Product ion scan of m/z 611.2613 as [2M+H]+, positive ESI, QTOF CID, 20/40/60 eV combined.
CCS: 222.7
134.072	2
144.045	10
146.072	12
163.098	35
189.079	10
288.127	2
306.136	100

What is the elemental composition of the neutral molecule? C17H15N5O. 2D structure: O=C(NCCc1nnc2ccccn12)c1cc2ccccc2[nH]1. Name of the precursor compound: N-(2-{[1,2,4]triazolo[4,3-a]pyridin-3-yl}ethyl)-1H-indole-2-carboxamide.
